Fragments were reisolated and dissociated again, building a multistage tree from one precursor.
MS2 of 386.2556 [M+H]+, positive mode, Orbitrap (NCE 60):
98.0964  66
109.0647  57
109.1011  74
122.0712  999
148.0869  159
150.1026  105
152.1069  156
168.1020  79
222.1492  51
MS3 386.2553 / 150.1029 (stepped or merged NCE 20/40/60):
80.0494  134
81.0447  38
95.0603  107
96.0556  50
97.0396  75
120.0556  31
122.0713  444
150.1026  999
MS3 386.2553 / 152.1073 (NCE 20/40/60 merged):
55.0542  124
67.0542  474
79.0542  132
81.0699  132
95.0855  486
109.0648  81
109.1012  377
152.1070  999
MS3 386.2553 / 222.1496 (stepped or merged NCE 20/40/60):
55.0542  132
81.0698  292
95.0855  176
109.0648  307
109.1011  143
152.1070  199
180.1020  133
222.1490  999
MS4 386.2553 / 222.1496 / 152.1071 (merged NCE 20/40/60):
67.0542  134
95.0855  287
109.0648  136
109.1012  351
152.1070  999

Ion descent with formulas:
C21H32N5O2+, minus C13H20N2O2 gives C8H12N3+
C21H32N5O2+, minus C12H18N4O gives C9H14NO+
C21H32N5O2+, minus C8H12N4 gives C13H20NO2+, minus C4H6O gives C9H14NO+
{"formula": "C21H31N5O2", "name": "buspirone", "smiles": "O=C1CC2(CCCC2)CC(=O)N1CCCCN1CCN(c2ncccn2)CC1"}
